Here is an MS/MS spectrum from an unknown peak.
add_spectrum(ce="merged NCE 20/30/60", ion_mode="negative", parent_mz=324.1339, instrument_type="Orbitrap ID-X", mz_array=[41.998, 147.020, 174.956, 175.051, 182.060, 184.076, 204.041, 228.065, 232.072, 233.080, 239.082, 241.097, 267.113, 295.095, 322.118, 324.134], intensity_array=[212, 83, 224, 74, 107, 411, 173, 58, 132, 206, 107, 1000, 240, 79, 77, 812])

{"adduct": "[M-H]-", "formula": "C18H19N3O3", "smiles": "CNC(=O)c1cc(C(=O)NC2CC2)cn(Cc2ccccc2)c1=O"}
